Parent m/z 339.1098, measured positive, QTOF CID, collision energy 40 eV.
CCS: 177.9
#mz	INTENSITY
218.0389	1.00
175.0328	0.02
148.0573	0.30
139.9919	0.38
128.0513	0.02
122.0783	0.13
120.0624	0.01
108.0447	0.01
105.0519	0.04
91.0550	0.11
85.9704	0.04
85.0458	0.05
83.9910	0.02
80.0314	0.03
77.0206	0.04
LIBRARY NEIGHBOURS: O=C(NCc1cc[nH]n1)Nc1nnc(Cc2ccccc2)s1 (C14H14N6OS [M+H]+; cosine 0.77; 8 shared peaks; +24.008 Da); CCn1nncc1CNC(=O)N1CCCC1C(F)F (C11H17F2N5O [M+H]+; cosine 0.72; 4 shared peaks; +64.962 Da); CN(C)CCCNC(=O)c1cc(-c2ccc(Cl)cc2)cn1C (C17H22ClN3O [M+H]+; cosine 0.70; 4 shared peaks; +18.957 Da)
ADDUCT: [M+H]+
CANDIDATE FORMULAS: C15H16F2N4OS (+3.7 ppm), C11H15N8O3P (+6.1 ppm), C8H20ClFN4O7 (+6.1 ppm), C11H23N4O2PS2 (+7.5 ppm), C16H17F2N2O2P (+8.7 ppm); 82 CHNOPSFCl formulas within 10 ppm
FORMULA: C15H16F2N4OS
PRECURSOR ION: C15H17F2N4OS+
SMILES: O=C(Nc1nnc(Cc2ccccc2)s1)N1CCCC1C(F)F
